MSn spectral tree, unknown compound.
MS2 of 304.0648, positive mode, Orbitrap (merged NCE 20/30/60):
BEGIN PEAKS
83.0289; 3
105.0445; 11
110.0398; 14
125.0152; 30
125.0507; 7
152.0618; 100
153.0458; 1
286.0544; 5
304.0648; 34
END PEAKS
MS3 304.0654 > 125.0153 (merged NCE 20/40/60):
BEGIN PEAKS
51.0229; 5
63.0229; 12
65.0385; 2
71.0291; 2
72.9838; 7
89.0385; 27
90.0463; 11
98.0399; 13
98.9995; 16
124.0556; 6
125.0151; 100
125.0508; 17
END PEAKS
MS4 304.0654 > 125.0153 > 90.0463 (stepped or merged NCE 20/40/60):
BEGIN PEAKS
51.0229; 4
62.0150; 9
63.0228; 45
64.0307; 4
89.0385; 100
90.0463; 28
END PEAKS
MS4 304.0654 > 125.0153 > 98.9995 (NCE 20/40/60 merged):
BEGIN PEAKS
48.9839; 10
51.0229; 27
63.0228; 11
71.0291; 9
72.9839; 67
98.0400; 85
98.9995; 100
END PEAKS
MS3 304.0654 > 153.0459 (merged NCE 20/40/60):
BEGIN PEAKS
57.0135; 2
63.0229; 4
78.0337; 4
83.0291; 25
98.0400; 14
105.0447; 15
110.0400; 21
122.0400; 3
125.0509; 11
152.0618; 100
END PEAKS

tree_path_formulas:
C15H12ClFN3O+ -(C8H6FN3O)-> C7H6Cl+ -(Cl)-> C7H6+
C15H12ClFN3O+ -(C8H6FN3O)-> C7H6Cl+ -(C2H2)-> C5H4Cl+
- Precursor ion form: [M+H]+
- Empirical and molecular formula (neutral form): C15H11ClFN3O
- Suggested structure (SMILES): O=C(Cc1cccc(Cl)c1)Nc1n[nH]c2cccc(F)c12
- Chemical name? EDJ-MED-c8e7a002-13
